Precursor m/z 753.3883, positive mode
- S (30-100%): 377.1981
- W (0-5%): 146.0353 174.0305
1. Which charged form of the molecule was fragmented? [2M+H]+
2. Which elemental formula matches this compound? C22H24N4O2
3. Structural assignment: Cc1ccc(CC2CCN(C(=O)c3cc4c(=O)[nH]cnc4cn3)CC2)cc1C
4. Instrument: Bruker timsTOF Pro 2
5. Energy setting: stepped 20/40/60 eV
6. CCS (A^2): 264.9
